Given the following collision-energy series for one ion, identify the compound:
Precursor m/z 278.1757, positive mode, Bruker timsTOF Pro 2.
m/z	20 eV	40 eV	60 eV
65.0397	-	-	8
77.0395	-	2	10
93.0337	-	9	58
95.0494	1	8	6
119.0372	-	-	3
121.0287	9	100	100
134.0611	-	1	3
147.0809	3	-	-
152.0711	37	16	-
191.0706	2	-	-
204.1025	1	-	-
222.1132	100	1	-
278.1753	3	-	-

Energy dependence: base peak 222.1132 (C12H16NO3+) at low CE -> 121.0287 (C7H5O2+) at high CE.
- Which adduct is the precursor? [M+H]+
- Main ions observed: 222.1132 C12H16NO3+, 152.0711 C8H10NO2+, 121.0287 C7H5O2+, 93.0337 C6H5O+, 77.0395 C6H5+
- Give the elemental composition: C16H23NO3
- Enter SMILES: C(C)(C)(C)OC1CC(Oc2ccc(C(=O)NC)cc2)C1
- Any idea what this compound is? 4-[3-(tert-butoxy)cyclobutoxy]-N-methylbenzamide
